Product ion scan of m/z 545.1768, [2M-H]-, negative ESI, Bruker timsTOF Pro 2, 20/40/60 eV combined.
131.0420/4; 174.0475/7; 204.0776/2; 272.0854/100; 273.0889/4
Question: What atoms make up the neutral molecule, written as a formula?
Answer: C11H13F2N3O3
Question: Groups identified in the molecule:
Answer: carboxylic acid, amide, pyrazole
Question: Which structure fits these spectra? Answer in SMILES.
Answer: Cn1ncc(C(=O)NCC2(C(=O)O)CC2)c1C(F)F
